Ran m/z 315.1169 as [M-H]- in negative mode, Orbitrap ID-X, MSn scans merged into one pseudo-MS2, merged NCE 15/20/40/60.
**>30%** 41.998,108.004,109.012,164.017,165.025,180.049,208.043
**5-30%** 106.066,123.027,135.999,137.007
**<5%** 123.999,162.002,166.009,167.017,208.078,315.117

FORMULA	C17H20N2O2S
FRAGMENTS	208.043 C10H10NO2S-, 180.049 C9H10NOS-, 165.025 C8H7NOS-, 164.017 C8H6NOS-, 41.998 CNO-
DIAGNOSTIC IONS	41.998 = cyanate
GROUPS	alcohol, urea, thioether, benzene ring
SMILES	CSc1ccc(C(O)CNC(=O)Nc2ccccc2C)cc1
